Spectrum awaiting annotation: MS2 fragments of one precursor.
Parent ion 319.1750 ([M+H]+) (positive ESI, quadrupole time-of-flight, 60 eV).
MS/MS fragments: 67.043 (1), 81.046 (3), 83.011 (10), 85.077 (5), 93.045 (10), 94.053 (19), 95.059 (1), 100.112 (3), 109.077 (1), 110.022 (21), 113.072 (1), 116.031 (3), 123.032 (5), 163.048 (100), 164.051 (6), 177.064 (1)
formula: C14H21F3N4O
smiles: CC(C)CN1CCN(Cc2ccn(CC(F)(F)F)n2)CC1=O
